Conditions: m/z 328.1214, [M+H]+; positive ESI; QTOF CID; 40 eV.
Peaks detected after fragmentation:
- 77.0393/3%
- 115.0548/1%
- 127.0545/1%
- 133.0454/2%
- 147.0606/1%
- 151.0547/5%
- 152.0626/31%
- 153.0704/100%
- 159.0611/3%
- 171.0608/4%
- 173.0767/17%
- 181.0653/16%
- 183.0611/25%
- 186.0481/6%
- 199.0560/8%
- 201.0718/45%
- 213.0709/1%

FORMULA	C16H14FN5O2
SMILES	n1ncn(CC(=O)NCc2ccccc2Oc2ccccc2F)n1
NAME	N-{[2-(2-fluorophenoxy)phenyl]methyl}-2-(1H-1,2,3,4-tetrazol-1-yl)acetamide
